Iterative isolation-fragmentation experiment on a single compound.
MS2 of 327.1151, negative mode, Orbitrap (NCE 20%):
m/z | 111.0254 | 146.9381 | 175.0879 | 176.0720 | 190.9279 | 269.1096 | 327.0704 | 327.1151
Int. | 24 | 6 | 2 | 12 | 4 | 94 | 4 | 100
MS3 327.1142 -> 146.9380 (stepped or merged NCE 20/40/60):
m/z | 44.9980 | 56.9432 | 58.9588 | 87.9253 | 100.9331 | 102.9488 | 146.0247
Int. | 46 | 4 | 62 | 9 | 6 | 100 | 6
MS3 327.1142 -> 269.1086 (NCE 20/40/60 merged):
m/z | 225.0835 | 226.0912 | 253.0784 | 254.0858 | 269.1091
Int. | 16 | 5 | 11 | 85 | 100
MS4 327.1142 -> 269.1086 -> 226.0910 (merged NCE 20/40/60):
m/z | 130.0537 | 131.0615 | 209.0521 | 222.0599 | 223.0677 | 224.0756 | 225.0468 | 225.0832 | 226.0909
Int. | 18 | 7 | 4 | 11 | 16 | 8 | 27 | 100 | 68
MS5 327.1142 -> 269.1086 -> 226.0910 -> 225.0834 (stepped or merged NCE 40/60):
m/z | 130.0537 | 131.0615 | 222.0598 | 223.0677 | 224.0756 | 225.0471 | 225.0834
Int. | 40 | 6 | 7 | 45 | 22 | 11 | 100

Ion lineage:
C18H16FN2O3- -(C2H2O2)-> C16H14FN2O- -(C2H3O)-> C14H11FN2- -(H)-> C14H10FN2-
adduct: [M-H]-
formula: C18H17FN2O3
smiles: CN1C(=O)CCc2cc(NC(=O)COc3ccc(F)cc3)ccc21
